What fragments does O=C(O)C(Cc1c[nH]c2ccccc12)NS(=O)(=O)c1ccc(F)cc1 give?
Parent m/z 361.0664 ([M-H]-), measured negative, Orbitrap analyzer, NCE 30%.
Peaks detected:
158.9908 100
174.0017 11
142.0651 7
95.0294 5
186.0546 3
